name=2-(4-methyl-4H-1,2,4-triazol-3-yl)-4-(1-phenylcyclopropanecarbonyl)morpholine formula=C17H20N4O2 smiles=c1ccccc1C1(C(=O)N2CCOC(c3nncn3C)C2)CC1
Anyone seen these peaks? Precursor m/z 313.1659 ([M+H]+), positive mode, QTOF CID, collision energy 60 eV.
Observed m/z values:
117.0703 Th / 57
115.0548 Th / 100
91.0546 Th / 55
